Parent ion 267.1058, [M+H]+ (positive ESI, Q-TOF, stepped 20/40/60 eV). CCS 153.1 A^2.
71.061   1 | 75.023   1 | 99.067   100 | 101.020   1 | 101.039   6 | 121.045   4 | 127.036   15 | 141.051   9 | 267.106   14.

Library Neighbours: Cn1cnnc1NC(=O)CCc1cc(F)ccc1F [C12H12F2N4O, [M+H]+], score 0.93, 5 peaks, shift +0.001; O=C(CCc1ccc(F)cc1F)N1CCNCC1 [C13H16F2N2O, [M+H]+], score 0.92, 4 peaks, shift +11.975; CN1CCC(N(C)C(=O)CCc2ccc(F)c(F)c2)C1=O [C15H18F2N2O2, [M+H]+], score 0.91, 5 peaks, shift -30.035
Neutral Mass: 266.0979
Formula: C12H12F2N4O
Groups: amide; benzene ring; aryl fluoride
Smiles: Cn1cnnc1NC(=O)CCc1ccc(F)cc1F
